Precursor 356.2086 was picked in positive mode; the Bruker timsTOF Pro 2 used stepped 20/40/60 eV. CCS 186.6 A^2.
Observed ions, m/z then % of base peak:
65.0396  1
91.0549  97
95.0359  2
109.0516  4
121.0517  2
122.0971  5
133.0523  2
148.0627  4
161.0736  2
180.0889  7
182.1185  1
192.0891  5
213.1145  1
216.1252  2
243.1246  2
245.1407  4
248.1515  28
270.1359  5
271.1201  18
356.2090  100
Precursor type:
[M+H]+
Anyone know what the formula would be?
C19H25N5O2
Moieties:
alcohol, methoxy, aniline nitrogen, benzene ring, pyrimidine
Resolved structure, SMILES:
CCC(C)(O)CN(Cc1ccccc1)c1cc(COC)nc2ncnn12
